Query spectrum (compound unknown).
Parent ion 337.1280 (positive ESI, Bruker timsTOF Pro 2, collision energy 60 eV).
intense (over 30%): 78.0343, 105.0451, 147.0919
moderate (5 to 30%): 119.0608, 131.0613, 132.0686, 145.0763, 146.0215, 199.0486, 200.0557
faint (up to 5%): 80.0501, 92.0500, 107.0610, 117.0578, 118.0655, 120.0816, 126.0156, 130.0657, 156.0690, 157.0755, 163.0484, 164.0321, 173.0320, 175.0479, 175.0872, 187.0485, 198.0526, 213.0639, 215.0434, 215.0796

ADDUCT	[M+H]+
FORMULA	C16H15F3N4O
GROUPS	lactam; aniline nitrogen; pyridine; trifluoromethyl
SMILES	O=C1C(Nc2ccc(C(F)(F)F)cn2)CCCN1c1cccnc1
